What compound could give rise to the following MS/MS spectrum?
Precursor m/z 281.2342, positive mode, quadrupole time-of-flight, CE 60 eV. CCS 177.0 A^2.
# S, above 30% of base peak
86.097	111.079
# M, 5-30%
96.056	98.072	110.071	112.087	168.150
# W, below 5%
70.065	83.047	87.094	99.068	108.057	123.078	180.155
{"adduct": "[M+H]+", "formula": "C15H28N4O", "smiles": "CC(C)N(C)CC(=O)Nc1cc(CC(C)(C)C)nn1C"}
